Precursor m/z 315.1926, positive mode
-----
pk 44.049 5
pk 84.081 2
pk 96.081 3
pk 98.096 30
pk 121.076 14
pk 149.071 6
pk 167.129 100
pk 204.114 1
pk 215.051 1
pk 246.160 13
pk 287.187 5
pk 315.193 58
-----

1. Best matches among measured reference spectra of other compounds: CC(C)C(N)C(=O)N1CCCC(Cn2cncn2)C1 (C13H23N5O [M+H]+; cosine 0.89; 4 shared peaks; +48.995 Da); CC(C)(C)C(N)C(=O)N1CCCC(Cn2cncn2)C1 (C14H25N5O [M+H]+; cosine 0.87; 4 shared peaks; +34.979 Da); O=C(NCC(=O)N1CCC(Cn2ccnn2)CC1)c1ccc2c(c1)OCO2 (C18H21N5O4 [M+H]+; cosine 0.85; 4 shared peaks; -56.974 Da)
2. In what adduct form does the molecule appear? [M+H]+
3. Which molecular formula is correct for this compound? C16H22N6O
4. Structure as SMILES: O=C(C1CCc2cn[nH]c2C1)N1CCCC(Cn2ccnn2)C1
5. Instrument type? Orbitrap ID-X
6. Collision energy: NCE 20%
